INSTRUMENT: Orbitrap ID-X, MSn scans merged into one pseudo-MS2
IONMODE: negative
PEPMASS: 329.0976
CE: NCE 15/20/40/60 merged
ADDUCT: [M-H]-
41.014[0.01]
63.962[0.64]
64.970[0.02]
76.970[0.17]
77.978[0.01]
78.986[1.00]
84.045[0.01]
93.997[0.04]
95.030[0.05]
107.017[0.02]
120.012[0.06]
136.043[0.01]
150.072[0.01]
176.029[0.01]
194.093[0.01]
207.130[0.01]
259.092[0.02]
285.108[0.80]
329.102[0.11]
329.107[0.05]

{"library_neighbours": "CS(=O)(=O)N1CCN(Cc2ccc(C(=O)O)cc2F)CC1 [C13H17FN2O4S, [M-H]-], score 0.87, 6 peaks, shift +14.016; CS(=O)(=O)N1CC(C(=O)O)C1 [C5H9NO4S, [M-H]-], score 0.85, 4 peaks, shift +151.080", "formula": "C14H19FN2O4S", "fragments": "285.108 C13H18FN2O2S-; 120.012 C3H6NO2S-; 95.030 C6H4F-; 93.997 CH4NO2S-; 78.986 CH3O2S-; 76.970 CHO2S-; 63.962 O2S-", "neutral_losses": "CO2 (carbon dioxide) to 285.108", "smiles": "CS(=O)(=O)N1CCCN(C(C(=O)O)c2ccc(F)cc2)CC1"}
